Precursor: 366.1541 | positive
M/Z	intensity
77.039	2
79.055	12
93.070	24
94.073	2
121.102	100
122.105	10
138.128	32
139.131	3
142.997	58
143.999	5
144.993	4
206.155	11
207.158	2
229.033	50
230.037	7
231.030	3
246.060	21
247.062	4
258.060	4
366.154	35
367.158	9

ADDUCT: [M+H]+
FORMULA: C19H24FNO3S
PRECURSOR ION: C19H25FNO3S+
FRAGMENTS: 258.060 C11H13FNO3S+; 246.060 C10H13FNO3S+; 229.033 C10H10FO3S+; 142.997 C6H4FOS+; 138.128 C9H16N+; 121.102 C9H13+; 93.070 C7H9+; 79.055 C6H7+
SMILES: C1(C2N(C(=O)CC(C)S(=O)(=O)c3ccc(F)cc3)CC23CCC3)CC1
INSTRUMENT: Bruker timsTOF Pro 2
COLLISION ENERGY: 20 eV
CCS: 183.7
